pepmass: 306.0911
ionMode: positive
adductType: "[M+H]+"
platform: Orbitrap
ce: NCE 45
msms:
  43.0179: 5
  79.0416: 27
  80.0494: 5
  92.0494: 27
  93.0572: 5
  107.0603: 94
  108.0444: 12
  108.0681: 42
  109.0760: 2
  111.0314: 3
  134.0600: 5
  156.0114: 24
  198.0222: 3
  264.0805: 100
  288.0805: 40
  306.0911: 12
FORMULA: C14H15N3O3S
SMILES: CC(=O)Nc1ccc(S(=O)(=O)NCc2cccnc2)cc1
